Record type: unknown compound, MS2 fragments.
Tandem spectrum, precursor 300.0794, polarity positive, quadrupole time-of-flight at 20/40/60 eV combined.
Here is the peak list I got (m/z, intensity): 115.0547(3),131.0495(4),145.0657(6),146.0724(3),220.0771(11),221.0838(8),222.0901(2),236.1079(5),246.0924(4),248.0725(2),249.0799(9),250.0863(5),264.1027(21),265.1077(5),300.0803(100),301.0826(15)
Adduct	[M+H]+
Neutral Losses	ClH (hydrogen chloride) to 264.1027
Formula	C17H14ClNO2
Smiles	Cc1cc(C=C(Cl)c2nc3ccccc3o2)cc(C)c1O
Name	4-[2-(1,3-benzoxazol-2-yl)-2-chloroethenyl]-2,6-dimethylphenol
